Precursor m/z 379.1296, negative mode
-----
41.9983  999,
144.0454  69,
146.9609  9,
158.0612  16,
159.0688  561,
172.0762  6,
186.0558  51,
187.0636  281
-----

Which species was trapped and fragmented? [M-H]-
Formula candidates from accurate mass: C21H20N2O5 (-0.9 ppm), C17H24F3O4P (+1.2 ppm), C13H28Cl2F2N4S (-2.9 ppm), C12H19F3N8OS (+3.7 ppm); 58 CHNOPSFCl formulas within 5 ppm
From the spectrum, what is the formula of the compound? C21H20N2O5
What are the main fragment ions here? 187.0636 C11H9NO2-; 186.0558 C11H8NO2-; 41.9983 CNO-
Identify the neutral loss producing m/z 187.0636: C10H10NO3
Identify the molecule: Varespladib
Give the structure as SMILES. CCc1c(C(=O)C(N)=O)c2c(OCC(=O)O)cccc2n1Cc1ccccc1
Instrument: Orbitrap ID-X
CE: NCE 60
